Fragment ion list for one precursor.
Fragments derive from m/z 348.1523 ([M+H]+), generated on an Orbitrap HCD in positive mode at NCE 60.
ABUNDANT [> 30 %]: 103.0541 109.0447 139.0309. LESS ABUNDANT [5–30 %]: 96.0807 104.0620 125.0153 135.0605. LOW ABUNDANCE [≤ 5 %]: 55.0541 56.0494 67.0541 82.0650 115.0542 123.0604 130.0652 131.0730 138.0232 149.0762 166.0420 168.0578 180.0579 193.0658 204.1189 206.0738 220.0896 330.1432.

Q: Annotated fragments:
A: 139.0309 C8H8Cl+, 135.0605 C9H8F+, 125.0153 C7H6Cl+, 109.0447 C7H6F+, 103.0541 C8H7+
Q: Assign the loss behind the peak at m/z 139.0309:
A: C12H16FNO
Q: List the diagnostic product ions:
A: 125.0153 = chlorobenzyl; 109.0447 = fluorobenzyl
Q: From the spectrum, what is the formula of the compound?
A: C20H23ClFNO
Q: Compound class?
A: Organoheterocyclic compounds > Piperidines > Benzylpiperidines
Q: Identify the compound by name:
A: Eliprodil
Q: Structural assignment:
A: OC(CN1CCC(Cc2ccc(F)cc2)CC1)c1ccc(Cl)cc1
